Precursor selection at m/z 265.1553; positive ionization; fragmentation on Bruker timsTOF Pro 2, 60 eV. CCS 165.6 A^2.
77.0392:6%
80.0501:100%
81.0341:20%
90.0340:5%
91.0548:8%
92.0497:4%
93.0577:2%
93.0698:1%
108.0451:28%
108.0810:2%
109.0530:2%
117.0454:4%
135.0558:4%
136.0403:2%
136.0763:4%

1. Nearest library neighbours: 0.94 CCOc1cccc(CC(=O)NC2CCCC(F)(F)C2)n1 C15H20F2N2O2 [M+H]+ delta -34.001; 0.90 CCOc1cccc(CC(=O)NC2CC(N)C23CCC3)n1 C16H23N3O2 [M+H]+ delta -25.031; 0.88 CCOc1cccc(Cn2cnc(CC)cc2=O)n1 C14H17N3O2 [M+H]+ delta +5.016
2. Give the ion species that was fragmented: [M+H]+
3. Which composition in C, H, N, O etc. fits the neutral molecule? C14H20N2O3
4. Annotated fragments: 136.0763 C8H10NO+; 117.0454 C7H5N2+; 108.0451 C6H6NO+; 92.0497 C6H6N+; 90.0340 C6H4N+; 81.0341 C5H5O+; 80.0501 C5H6N+; 77.0392 C6H5+
5. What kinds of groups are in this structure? amide; alcohol; pyridine
6. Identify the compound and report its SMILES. CCOc1cccc(CC(=O)NC2CC(CO)C2)n1
